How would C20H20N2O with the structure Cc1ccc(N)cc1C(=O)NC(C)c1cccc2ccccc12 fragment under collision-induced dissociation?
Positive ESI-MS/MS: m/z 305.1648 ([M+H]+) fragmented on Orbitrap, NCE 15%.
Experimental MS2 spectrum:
[108.0808:6; 134.0601:24; 151.0867:45; 155.0856:100; 177.1026:2; 305.1653:5]
